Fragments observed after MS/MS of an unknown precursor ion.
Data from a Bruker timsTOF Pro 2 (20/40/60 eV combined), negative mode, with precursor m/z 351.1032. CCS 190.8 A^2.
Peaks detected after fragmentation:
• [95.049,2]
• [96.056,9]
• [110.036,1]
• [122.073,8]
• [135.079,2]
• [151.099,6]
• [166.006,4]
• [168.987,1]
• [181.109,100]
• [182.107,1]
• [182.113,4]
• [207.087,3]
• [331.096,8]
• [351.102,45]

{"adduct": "[M-H]-", "neutral_mass": "352.1102", "precursor_ion": "C16H17ClFN4O2-", "fragments": "331.096 C16H16ClN4O2-; 181.109 C8H13N4O-; 96.056 C4H6N3-", "neutral_losses": "FH (hydrogen fluoride) to 331.096", "formula": "C16H18ClFN4O2", "rdbe": "9", "groups": "amide; benzene ring; aryl fluoride; aryl chloride", "smiles": "Cc1nnc(C2OCCC2CNC(=O)Cc2cccc(Cl)c2F)[nH]1", "name": "2-(3-chloro-2-fluorophenyl)-N-{[(2S,3S)-2-(5-methyl-4H-1,2,4-triazol-3-yl)oxolan-3-yl]methyl}acetamide"}
